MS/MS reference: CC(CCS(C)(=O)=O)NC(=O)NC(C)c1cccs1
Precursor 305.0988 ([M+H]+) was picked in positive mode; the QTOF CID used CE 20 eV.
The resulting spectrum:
strong (>30%): 111.027 [C6H7S+] 152.075 [C5H14NO2S+]
medium (5-30%): 135.048 [C5H11O2S+] 221.096 [C8H17N2O3S+] 178.055 [C6H12NO3S+] 81.001 [CH5O2S+] 195.080 [C6H15N2O3S+] 113.023
weak (<5%): 154.071
CCS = 163.9
